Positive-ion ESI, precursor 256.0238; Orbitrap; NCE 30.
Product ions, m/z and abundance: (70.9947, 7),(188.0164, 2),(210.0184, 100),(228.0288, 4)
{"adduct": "[M+H]+", "formula": "C11H7F2NO2S", "groups": "carboxylic acid, benzene ring, thiazole, aryl fluoride", "name": "2-[2-(3,4-difluorophenyl)-1,3-thiazol-4-yl]acetic acid", "smiles": "O=C(O)Cc1csc(-c2ccc(F)c(F)c2)n1"}
